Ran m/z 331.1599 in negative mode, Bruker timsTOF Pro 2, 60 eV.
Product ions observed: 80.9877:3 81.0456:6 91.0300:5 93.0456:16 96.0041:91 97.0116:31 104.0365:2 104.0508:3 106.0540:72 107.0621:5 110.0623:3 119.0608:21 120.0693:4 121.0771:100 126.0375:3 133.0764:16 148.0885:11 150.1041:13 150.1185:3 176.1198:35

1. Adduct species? [M-H]-
2. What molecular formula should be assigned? C17H24N4OS
3. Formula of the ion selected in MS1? C17H23N4OS-
4. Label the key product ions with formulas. 176.1198 C10H14N3-, 121.0771 C7H9N2-, 106.0540 C6H6N2-, 97.0116 C5H5S-, 96.0041 C5H4S-
5. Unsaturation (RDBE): 8
6. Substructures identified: amide, tertiary amine, piperidine, thiophene, pyrazole
7. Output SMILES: CC(C(=O)NCCc1cccs1)N1CCCC(c2ccn[nH]2)C1
